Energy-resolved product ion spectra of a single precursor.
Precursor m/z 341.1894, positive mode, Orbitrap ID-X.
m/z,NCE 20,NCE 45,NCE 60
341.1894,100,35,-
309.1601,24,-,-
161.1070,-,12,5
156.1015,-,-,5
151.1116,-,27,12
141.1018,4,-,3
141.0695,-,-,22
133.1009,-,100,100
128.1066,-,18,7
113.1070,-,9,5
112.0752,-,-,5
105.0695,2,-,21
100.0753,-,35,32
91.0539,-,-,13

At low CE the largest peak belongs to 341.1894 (C17H29N2O3S+); by high CE, 133.1009 (C10H13+) is largest.
Q: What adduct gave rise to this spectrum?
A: [M+H]+
Q: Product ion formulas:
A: 133.1009 C10H13+, 128.1066 C7H14NO+, 100.0753 C5H10NO+
Q: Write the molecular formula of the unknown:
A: C17H28N2O3S
Q: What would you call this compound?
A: 2,3,5,6-tetramethyl-N-(3-morpholin-4-ylpropyl)benzenesulfonamide
Q: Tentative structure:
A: Cc1cc(C)c(C)c(S(=O)(=O)NCCCN2CCOCC2)c1C
